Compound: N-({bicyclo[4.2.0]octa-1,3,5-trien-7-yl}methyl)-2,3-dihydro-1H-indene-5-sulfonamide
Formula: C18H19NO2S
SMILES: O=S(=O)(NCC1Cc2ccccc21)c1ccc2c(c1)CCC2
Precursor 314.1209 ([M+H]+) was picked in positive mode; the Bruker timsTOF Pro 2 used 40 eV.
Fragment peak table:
+++ (> 30 %): 115.055, 117.071
++ (5–30 %): 91.055
+ (≤ 5 %): 181.033
